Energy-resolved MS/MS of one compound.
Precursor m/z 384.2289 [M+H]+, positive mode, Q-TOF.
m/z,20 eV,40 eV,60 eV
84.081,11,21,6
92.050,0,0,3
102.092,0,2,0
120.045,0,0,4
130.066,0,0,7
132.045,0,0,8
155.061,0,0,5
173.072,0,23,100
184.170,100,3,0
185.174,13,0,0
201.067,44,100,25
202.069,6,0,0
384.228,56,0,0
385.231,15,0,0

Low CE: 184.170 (C11H22NO+) most intense. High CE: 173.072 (C10H9N2O+) most intense.
1. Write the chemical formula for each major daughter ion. 201.067 C11H9N2O2+, 184.170 C11H22NO+, 173.072 C10H9N2O+, 84.081 C5H10N+
2. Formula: C22H29N3O3
3. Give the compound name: 2-{3-[4-(cyclohexyloxy)piperidin-1-yl]-3-oxopropyl}-3,4-dihydroquinazolin-4-one
4. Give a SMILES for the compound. O=C(CCc1nc2ccccc2c(=O)[nH]1)N1CCC(OC2CCCCC2)CC1
